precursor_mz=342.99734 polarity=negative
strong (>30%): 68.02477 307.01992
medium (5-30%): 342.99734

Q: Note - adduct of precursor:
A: [M+Cl]-
Q: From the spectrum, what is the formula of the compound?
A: C12H13BrN4O
Q: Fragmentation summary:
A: 307.01992 C12H12BrN4O-; 68.02477 C2H2N3-
Q: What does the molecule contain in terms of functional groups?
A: amide, benzene ring, aryl bromide
Q: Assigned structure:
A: n1(CC(C)C(=O)Nc2ccc(Br)cc2)cncn1
Q: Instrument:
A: Orbitrap ID-X
Q: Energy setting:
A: NCE 15/20/60 merged
